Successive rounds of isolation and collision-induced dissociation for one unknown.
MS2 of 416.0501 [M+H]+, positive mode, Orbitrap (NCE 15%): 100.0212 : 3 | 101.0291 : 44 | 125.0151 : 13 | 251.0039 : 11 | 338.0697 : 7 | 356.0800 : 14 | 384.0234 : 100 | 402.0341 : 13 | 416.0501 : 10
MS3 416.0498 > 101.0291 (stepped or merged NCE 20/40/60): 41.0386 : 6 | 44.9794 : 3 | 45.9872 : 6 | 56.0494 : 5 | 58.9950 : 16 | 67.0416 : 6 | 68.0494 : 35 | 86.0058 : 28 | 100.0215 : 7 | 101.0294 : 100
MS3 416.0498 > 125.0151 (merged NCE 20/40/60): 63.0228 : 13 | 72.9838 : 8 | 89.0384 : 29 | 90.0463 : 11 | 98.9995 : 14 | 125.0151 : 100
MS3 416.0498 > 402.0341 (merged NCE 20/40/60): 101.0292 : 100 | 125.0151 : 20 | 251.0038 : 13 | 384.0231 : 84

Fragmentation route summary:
C16H19ClN3O4S2+ -(C12H12ClN2O4S)-> C4H7NS+
C16H19ClN3O4S2+ -(C9H13N3O4S2)-> C7H6Cl+
C16H19ClN3O4S2+ -(CH2)-> C15H17ClN3O4S2+
Formula	C16H18ClN3O4S2
Smiles	c1(Cl)ccc(Cn2cc(C(=O)OC)c(S(=O)(=O)N3CCSCC3)n2)cc1
